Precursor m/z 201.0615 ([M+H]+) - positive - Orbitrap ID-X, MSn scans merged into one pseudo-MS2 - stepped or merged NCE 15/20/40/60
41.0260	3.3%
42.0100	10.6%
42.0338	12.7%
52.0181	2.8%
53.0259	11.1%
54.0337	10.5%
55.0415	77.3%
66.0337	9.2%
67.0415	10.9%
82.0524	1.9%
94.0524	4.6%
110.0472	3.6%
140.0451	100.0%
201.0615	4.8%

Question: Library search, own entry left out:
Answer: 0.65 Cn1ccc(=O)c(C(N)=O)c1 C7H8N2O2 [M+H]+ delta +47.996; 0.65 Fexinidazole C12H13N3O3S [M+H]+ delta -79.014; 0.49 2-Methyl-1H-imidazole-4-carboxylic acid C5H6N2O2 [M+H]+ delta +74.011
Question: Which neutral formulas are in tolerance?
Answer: C4H10F2N4OS (-0.6 ppm), C6H8N4O4 (-1.7 ppm), C8H15Cl2F (+3.7 ppm), C6H14ClFN2S (-4.0 ppm)
Question: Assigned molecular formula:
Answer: C6H8N4O4
Question: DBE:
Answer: 5
Question: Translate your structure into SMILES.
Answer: Cn1c([N+](=O)[O-])cnc1COC(N)=O
Question: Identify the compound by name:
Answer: ronidazole
